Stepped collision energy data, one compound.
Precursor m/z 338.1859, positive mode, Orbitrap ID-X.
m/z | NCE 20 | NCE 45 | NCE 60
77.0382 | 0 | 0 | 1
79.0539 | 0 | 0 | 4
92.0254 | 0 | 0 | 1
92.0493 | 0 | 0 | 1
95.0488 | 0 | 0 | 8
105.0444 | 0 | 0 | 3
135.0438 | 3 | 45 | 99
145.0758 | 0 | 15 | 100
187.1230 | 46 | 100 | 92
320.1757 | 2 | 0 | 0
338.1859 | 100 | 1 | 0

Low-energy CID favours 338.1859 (C20H24N3O2+), whereas high-energy CID favours 145.0758 (C9H9N2+).
Precursor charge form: [M+H]+
Note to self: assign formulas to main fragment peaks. 187.1230 C12H15N2+; 145.0758 C9H9N2+; 135.0438 C8H7O2+
Composition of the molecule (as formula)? C20H23N3O2
Annotated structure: CCCn1c(CCNC(=O)c2ccccc2OC)nc2ccccc21
